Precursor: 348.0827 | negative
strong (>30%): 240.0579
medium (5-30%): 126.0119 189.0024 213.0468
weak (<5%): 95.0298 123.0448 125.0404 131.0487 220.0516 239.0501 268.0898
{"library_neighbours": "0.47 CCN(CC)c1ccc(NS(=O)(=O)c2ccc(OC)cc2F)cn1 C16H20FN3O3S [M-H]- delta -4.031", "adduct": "[M-H]-", "neutral_mass": "349.0896", "formula": "C16H16FN3O3S", "fragments": "189.0024 C7H6FO3S-", "smiles": "CCn1cnc2cc(NS(=O)(=O)c3ccc(OC)c(F)c3)ccc21", "instrument": "Orbitrap ID-X", "collision_energy": "60% (normalized)"}
